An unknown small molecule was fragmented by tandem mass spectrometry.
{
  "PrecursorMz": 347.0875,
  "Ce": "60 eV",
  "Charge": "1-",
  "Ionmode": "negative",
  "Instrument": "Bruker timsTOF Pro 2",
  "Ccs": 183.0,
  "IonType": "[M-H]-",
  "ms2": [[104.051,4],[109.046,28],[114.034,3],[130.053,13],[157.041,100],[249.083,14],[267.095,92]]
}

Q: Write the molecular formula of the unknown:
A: C17H17FN2O3S
Q: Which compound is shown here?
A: 4-fluoro-N-(1-methanesulfonyl-2,3-dihydro-1H-indol-4-yl)-3-methylbenzamide
Q: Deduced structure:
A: Cc1cc(C(=O)Nc2cccc3c2CCN3S(C)(=O)=O)ccc1F
